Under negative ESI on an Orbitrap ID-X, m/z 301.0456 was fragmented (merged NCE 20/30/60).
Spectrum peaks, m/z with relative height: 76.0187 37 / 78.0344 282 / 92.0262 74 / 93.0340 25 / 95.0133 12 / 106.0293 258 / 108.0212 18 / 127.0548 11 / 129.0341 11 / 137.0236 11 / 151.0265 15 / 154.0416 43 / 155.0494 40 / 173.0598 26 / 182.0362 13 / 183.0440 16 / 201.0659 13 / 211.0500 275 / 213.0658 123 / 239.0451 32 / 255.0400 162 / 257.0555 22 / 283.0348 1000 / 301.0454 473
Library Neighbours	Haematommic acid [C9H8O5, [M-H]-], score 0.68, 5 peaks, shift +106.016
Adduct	[M-H]-
Formula	C14H10N2O6
Fragments	283.0348 C14H7N2O5-, 255.0400 C13H7N2O4-, 213.0658 C12H9N2O2-, 211.0500 C12H7N2O2-, 106.0293 C6H4NO-
Class	Organoheterocyclic compounds / Azobenzenes
Smiles	O=C(O)c1cc(N=Nc2ccc(O)c(C(=O)O)c2)ccc1O
Name	Olsalazine
